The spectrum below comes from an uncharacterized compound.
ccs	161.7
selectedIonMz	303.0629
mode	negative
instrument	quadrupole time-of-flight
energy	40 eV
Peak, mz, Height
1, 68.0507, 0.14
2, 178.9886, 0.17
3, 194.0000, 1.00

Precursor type [M-H]-; M(neutral) = 303.0629 + 1.0073 = 304.0702 Da.
66 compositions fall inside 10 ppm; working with C12H12ClF3N4 (-0.3 ppm; RDBE 7).
Explained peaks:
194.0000 C7H4ClF3N-, loss of C5H7N3
178.9886 C7H3ClF3-, loss of C5H8N4
Each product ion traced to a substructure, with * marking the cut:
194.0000 *Nc1ccc(Cl)c(C(F)(F)F)c1
178.9886 *c1ccc(Cl)c(C(F)(F)F)c1
Spectrum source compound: CCn1nncc1CNc1ccc(Cl)c(C(F)(F)F)c1, C12H12ClF3N4.
